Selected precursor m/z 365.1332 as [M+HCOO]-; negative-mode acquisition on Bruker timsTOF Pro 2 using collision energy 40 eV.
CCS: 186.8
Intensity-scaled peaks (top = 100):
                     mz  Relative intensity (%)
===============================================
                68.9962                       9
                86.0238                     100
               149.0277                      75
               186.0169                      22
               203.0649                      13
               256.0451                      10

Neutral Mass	320.1348
Formula	C14H19F3N2O3
Smiles	CC(C)Oc1ccc(CNC(=O)NCCO)c(C(F)(F)F)c1
Name	3-(2-hydroxyethyl)-1-{[4-(propan-2-yloxy)-2-(trifluoromethyl)phenyl]methyl}urea
